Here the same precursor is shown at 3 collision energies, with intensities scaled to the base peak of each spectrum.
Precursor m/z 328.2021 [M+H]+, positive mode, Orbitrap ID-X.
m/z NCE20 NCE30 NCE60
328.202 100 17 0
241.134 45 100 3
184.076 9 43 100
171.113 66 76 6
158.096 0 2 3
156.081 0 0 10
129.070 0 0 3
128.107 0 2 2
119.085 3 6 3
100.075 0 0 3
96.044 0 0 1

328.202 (C19H26N3O2+) rules the low-energy spectrum, and 184.076 (C12H10NO+) rules the high-energy one.
Fragments	241.134 C15H17N2O+, 184.076 C12H10NO+, 171.113 C8H15N2O2+
Formula	C19H25N3O2
Smiles	C1COCCN1CCCNC(=O)c1cc(-c2ccccc2)cn1C
Name	1-METHYL-N-[3-(MORPHOLIN-4-YL)PROPYL]-4-PHENYL-1H-PYRROLE-2-CARBOXAMIDE
